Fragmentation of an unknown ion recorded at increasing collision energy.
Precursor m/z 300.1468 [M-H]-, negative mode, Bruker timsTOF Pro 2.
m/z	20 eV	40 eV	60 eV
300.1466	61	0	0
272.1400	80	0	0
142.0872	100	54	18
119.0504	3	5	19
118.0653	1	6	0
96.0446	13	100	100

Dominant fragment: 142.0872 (C7H12NO2-) at low energy, 96.0446 (C5H6NO-) at high energy.
{"fragments": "142.0872 C7H12NO2-; 119.0504 C8H7O-; 96.0446 C5H6NO-", "formula": "C15H19N5O2", "smiles": "CCOC1CC(C(=O)NCc2ccc(-c3nnn[nH]3)cc2)C1"}
